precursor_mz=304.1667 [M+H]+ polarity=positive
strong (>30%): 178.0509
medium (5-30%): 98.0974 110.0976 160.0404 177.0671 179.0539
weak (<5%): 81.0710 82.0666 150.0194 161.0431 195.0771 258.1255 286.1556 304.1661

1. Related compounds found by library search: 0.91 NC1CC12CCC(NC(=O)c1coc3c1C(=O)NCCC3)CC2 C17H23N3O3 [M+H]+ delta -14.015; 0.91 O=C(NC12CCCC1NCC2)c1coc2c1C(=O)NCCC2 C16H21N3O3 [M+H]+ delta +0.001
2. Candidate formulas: C16H21N3O3 (+3.7 ppm), C16H21F4N (-5.2 ppm), C13H25ClF3NO (+5.8 ppm), C13H25N3O3S (-7.4 ppm), C13H22F5NO (-9.0 ppm); 22 CHNOPSFCl formulas within 10 ppm
3. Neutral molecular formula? C16H21N3O3
4. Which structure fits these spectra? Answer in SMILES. O=C(NC1CCNC12CCC2)c1coc2c1C(=O)NCCC2
5. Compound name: N-{5-azaspiro[3.4]octan-8-yl}-4-oxo-4H,5H,6H,7H,8H-furo[3,2-c]azepine-3-carboxamide
6. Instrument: Bruker timsTOF Pro 2
7. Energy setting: 40 eV
